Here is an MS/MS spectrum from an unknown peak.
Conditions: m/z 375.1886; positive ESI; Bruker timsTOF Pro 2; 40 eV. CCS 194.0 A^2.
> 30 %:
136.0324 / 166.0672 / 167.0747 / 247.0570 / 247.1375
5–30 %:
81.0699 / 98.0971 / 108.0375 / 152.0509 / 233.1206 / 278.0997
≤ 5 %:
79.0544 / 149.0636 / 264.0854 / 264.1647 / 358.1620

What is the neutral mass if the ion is [M+H]+? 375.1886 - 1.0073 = 374.1813 Da.
Accurate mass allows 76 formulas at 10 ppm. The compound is C21H24F2N2O2 (+2.0 ppm, 10 rings plus double bonds).
Interpreting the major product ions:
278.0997 C15H14F2NO2+, loss of C6H11N
247.0570 C14H9F2O2+, loss of C7H16N2
136.0324 C8H5FO+, loss of C13H20FN2O
108.0375 C7H5F+, loss of C14H20FN2O2
81.0699 C6H9+, loss of C15H16F2N2O2
Fragment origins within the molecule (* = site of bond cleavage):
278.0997 *N(C)C(=O)c1ccc(F)c(COc2ccc(F)cc2)c1
247.0570 *C(=O)c1ccc(F)c(COc2ccc(F)cc2)c1
136.0324 *Cc1cc(C(*)=O)ccc1F
108.0375 *Cc1cc(*)ccc1F
Result: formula C21H24F2N2O2, SMILES CN(C(=O)c1ccc(F)c(COc2ccc(F)cc2)c1)C1CCC(N)CC1
